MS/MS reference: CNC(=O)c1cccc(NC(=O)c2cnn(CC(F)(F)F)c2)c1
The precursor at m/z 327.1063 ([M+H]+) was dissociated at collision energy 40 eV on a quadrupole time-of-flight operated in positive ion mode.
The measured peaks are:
**abundant, 30-100%** 177.0276
**less abundant, 5-30%** 296.0649 145.0529
**low abundance, 0-5%** 268.0698 171.0559
Collision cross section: 178.3
